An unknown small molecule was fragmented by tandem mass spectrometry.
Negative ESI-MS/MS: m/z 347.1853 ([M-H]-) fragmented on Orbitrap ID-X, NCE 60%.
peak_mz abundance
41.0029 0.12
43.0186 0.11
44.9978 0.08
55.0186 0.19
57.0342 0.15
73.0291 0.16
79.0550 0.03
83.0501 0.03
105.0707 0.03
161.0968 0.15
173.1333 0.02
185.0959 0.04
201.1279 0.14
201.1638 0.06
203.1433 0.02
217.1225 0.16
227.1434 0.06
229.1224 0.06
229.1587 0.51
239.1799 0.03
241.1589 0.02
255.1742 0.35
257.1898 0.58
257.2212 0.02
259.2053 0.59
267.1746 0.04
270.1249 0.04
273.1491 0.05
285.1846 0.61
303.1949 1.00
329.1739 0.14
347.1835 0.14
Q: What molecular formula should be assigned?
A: C20H28O5
Q: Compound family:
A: Prenol lipids / Diterpenoids
Q: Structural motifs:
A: carboxylic acid; alcohol
Q: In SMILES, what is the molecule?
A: C=C1CC23CC1CCC2C1(C)CCC(O)C(C)(C(=O)O)C1C3C(=O)O
Q: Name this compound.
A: Gibberellin A14
Q: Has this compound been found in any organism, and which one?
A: Gibberella fujikuroi, Fusarium fujikuroi
